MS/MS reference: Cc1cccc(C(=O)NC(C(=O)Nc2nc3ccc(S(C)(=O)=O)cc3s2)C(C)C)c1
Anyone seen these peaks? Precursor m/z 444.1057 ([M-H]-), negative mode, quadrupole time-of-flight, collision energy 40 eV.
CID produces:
| peak_mz | norm. int. | annotation |
| ---: | ---: | ---: |
| 226.9956 | 999 | C8H7N2O2S2- |
| 148.0103 | 98 | C7H4N2S- |
| 211.9719 | 33 | C7H4N2O2S2- |
Ion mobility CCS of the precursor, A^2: 216.0
